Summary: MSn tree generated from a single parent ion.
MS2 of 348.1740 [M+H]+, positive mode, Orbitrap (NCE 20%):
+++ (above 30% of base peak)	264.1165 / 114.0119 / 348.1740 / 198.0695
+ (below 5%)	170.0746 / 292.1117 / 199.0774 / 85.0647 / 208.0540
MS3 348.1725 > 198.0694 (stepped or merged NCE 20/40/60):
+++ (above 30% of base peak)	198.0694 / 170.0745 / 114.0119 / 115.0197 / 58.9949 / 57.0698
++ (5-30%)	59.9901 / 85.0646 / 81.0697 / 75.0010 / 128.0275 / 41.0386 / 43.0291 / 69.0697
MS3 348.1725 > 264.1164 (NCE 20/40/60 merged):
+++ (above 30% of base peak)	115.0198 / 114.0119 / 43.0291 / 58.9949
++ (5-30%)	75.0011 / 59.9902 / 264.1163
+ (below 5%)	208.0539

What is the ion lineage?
C18H26N3O2S+ -(C10H14O)-> C8H12N3OS+
C18H26N3O2S+ -(C5H8O)-> C13H18N3OS+
1. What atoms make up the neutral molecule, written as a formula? C18H25N3O2S
2. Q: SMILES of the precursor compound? CCCCC(=O)Nc1nnc(COc2ccc(C(C)(C)C)cc2)s1
